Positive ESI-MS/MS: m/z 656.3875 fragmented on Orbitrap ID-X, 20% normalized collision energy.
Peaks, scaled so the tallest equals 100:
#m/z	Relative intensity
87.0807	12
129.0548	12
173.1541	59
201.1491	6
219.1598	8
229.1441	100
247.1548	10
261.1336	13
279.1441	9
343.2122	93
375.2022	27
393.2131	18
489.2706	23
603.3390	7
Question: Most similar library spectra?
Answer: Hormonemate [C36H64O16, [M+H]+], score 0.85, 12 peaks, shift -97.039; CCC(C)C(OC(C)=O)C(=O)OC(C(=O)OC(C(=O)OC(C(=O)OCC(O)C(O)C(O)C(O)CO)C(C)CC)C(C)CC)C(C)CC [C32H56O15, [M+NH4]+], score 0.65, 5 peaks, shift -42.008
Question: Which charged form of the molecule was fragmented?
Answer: [M+NH4]+
Question: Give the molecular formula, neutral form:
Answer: C30H54O14
Question: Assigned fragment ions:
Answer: 343.2122 C18H31O6+, 229.1441 C12H21O4+, 173.1541 C10H21O2+
Question: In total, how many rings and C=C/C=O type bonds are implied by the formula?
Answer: 4
Question: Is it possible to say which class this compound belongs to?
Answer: Peptidomimetics / Depsipeptides
Question: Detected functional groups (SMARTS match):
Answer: ester; alcohol
Question: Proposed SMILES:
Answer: CCC(C)C(O)C(=O)OC(C(=O)OC(C(=O)OC(C(=O)OCC(O)C(O)C(O)C(O)CO)C(C)CC)C(C)CC)C(C)CC
